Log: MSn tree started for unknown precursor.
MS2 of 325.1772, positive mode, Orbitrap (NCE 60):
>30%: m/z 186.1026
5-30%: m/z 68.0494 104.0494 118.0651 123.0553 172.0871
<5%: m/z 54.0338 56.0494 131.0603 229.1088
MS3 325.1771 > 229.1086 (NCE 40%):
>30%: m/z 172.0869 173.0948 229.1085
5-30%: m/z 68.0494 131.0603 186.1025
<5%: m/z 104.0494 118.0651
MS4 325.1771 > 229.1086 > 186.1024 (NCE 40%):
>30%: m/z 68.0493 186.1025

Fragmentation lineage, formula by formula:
C17H21N6O+ -(C5H8N2)-> C12H13N4O+ -(CHNO)-> C11H12N3+
ADDUCT: [M+H]+
FORMULA: C17H20N6O
SMILES: Cc1cc(C(=O)NCCc2nnc(-c3ccccc3)n2C)n(C)n1
